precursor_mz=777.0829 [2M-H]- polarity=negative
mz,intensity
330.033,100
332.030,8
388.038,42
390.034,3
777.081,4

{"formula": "C14H16ClN3O6S", "instrument": "Bruker timsTOF Pro 2", "collision_energy": "20/40/60 eV combined", "ccs": "246.8"}
